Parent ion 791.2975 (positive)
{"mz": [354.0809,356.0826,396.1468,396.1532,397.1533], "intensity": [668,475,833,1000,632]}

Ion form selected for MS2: [2M+H]+
What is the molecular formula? C19H20F3N3O3
Which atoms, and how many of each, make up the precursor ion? C38H41F6N6O6+
MS2 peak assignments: 396.1532 C19H21F3N3O3+
Instrument: Bruker timsTOF Pro 2
Collision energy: 20 eV
Collision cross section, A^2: 251.5
